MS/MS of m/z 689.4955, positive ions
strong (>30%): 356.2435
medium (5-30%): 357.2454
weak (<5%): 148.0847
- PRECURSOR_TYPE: [2M+Na]+
- What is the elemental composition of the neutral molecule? C18H31N5O
- Name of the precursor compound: 1-[1-(cyclopentylmethyl)piperidin-4-yl]-3-methyl-3-[2-(1H-pyrazol-1-yl)ethyl]urea
- Suggested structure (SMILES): CN(CCn1cccn1)C(=O)NC1CCN(CC2CCCC2)CC1
- Instrument: Bruker timsTOF Pro 2
- Energy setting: stepped 20/40/60 eV
- CCS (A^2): 279.2
